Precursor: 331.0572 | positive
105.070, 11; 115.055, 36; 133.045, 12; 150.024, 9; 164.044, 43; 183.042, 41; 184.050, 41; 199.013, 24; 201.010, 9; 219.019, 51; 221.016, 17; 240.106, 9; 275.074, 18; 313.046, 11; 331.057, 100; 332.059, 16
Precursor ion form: [M+H]+. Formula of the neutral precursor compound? C13H10ClF3N4O. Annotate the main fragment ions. 313.046 C13H9ClF3N4+, 275.074 C13H9F2N4O+, 219.019 C10H7ClF3+, 183.042 C10H6F3+, 115.055 C9H7+. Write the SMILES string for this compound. O=C(Nc1nnc[nH]1)C1(c2cc(C(F)(F)F)ccc2Cl)CC1. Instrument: Bruker timsTOF Pro 2. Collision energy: 20/40/60 eV combined. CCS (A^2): 172.4.
